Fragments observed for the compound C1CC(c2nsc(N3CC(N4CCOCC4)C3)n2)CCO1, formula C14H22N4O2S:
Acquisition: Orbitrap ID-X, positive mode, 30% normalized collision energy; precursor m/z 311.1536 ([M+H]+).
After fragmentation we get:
STRONG (> 30 %): 100.0756 [C5H10NO+] / 141.1022 [C7H13N2O+] / 171.0587 [C7H11N2OS+]. MEDIUM (5–30 %): 68.0494 [C4H6N+] / 70.0650 [C4H8N+] / 112.0756 [C6H10NO+] / 126.0912 [C7H12NO+] / 198.0695 [C8H12N3OS+] / 224.0852 [C10H14N3OS+] / 311.1536 [C14H23N4O2S+]. WEAK (≤ 5 %): 97.0759 [C5H9N2+] / 115.0323 [C4H7N2S+].
